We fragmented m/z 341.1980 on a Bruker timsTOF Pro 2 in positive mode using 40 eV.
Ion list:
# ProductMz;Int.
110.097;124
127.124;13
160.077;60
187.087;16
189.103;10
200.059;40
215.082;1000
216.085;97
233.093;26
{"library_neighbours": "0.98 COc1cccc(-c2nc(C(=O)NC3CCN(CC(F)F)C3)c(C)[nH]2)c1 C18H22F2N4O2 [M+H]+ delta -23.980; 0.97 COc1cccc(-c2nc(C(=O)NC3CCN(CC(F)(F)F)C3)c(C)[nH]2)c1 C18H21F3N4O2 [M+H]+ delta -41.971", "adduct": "[M+H]+", "neutral_mass": "340.1899", "formula": "C19H24N4O2", "precursor_ion": "C19H25N4O2+", "smiles": "COc1cccc(-c2nc(C(=O)NC3CC34CCNCC4)c(C)[nH]2)c1"}
